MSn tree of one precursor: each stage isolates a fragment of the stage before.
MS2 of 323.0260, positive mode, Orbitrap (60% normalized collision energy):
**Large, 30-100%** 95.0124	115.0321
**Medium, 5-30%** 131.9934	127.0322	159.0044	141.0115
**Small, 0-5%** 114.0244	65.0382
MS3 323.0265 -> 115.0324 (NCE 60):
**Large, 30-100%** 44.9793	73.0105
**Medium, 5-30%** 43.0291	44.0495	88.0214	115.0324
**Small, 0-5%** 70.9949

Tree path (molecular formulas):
C12H11N4O3S2+ -(C8H4N2O3S)-> C4H7N2S+
ADDUCT: [M+H]+
FORMULA: C12H10N4O3S2
SMILES: Cc1csc(NC(=O)CSc2nnc(-c3ccco3)o2)n1
